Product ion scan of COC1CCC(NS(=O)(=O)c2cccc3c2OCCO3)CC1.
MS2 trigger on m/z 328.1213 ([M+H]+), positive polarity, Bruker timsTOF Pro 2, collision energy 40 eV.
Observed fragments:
(77.0387, 0.05) C6H5+, (79.0551, 0.22) C6H7+, (81.0706, 0.60) C6H9+, (107.0134, 0.90) C6H3O2+, (135.0446, 1.00) C8H7O2+, (151.0397, 0.02), (163.0515, 0.04), (199.0071, 0.35) C8H7O4S+
Ion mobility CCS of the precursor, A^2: 166.8
